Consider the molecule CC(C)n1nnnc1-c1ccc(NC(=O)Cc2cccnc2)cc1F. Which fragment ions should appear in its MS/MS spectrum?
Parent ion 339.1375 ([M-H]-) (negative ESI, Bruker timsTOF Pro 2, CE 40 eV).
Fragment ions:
92.0510:47[C6H6N-] 101.0144:2 128.0234:3 128.0262:4 135.0366:2 148.0324:2[C7H3FN3-] 176.0276:100 254.0724:5 254.0769:3
